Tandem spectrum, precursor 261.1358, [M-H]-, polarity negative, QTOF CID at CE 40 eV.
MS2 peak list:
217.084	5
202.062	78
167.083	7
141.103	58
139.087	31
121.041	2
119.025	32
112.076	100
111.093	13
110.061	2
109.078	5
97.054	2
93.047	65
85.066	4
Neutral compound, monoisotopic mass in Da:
262.1430
Peak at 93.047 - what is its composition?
C5H5N2-
Proposed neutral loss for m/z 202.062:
C3H9N
Composition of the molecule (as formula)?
C13H18N4O2
Calc. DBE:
7
Structure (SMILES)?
CC(C)C1C(=O)NCCN1C(=O)Nc1ccncc1
What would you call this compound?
3-oxo-2-(propan-2-yl)-N-(pyridin-4-yl)piperazine-1-carboxamide
